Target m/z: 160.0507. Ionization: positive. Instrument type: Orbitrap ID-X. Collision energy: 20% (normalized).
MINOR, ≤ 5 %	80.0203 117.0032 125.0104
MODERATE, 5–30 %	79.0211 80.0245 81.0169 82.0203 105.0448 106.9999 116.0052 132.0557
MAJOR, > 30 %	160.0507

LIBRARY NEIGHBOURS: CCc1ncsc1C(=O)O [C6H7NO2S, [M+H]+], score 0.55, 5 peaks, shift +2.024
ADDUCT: [M+H-H2O]+
NEUTRAL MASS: 177.0538
CANDIDATE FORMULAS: C8H7N3O2 (+0.9 ppm)
FORMULA: C8H7N3O2
FRAGMENTS: 132.0557 C7H6N3+
SMILES: Cc1nn2cccnc2c1C(=O)O
